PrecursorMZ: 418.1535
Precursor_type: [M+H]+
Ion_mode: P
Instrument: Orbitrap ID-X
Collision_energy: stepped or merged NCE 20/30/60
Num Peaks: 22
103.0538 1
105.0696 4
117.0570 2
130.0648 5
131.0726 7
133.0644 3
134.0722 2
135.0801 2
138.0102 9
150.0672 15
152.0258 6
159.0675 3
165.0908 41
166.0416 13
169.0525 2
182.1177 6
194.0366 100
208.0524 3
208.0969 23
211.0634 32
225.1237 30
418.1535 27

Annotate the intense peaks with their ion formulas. 211.0634 C10H12ClN2O+; 194.0366 C10H9ClNO+; 165.0908 C10H13O2+
What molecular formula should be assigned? C21H24ClN3O4
Sum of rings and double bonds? 11
Which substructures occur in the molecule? lactam, methoxy, urea, benzene ring, aryl chloride
Candidate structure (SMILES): COc1ccc(CCNC(=O)NC2CC(=O)N(c3ccc(Cl)cc3)C2)cc1OC
